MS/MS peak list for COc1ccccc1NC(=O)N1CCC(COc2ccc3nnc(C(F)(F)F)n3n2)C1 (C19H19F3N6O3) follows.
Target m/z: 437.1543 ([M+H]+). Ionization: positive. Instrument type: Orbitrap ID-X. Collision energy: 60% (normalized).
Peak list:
big peaks [over 30%]: 55.054 [C4H7+] 67.054 [C5H7+] 84.081 [C5H10N+]. mid-size peaks [5 to 30%]: 56.049 [C3H6N+] 64.018 [C4H2N+] 65.038 [C5H5+] 82.065 [C5H8N+] 110.060 [C6H8NO+] 159.017 185.027 [C6H3F2N4O+] 190.022 205.033 [C6H4F3N4O+] 217.033 [C7H4F3N4O+] 231.013. small peaks [up to 5%]: 41.039 [C3H5+] 42.034 [C2H4N+] 56.013 [C2H2NO+] 80.049 [C5H6N+] 82.029 [C4H4NO+] 115.994.
